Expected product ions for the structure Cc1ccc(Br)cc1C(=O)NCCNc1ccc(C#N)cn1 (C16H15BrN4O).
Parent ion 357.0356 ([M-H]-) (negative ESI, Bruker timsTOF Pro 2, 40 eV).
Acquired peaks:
BEGIN PEAKS
78.919 (176)
91.030 (178)
118.041 (999)
END PEAKS
